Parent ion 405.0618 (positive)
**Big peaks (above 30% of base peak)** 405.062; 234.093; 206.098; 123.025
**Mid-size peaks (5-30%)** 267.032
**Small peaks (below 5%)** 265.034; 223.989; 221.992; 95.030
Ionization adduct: [M+H]+
Formula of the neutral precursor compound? C19H18BrFN2O2
Give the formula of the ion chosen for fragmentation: C19H19BrFN2O2+
Fragment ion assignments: 234.093 C13H13FNO2+, 206.098 C12H13FNO+, 123.025 C7H4FO+
Groups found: amide, benzene ring, piperidine, aryl fluoride, aryl bromide
Deduced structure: O=C(Nc1cccc(Br)c1)C1CCN(C(=O)c2ccc(F)cc2)CC1
MS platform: Bruker timsTOF Pro 2
Collision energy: 20 eV
Collision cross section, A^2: 189.2
